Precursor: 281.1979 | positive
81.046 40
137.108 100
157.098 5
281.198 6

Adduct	[M+H]+
Candidate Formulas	C11H25FN4O3 (-1.6 ppm), C14H24N4O2 (+2.5 ppm), C13H29ClN2O2 (-4.0 ppm), C9H25ClN8 (+5.5 ppm); 7 CHNOPSFCl formulas within 10 ppm
Formula	C14H24N4O2
Precursor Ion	C14H25N4O2+
Name	(2S,4S)-1-[(1-tert-butyl-1H-pyrazol-4-yl)methyl]-4-methoxypyrrolidine-2-carboxamide
Smiles	O=C(N)C1CC(OC)CN1Cc1cnn(C(C)(C)C)c1
Instrument	Bruker timsTOF Pro 2
Collision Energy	20 eV
Ccs	169.9
